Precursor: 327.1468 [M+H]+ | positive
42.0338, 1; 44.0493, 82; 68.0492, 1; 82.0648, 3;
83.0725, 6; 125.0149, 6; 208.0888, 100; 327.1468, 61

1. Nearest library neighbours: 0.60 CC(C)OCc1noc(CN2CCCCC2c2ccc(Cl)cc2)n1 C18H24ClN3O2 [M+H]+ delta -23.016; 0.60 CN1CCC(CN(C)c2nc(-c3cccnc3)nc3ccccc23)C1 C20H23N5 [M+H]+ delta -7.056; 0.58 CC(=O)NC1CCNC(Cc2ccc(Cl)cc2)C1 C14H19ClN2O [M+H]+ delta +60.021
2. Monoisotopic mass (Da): 326.1397
3. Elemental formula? C16H23ClN2O3
4. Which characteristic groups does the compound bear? methoxy, secondary amine, carbamate, benzene ring, piperidine, aryl chloride
5. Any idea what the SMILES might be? C(=O)(NCCOC(c1cccc(Cl)c1)C1CCCNC1)OC
6. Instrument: Orbitrap ID-X
7. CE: NCE 20/30/60 merged
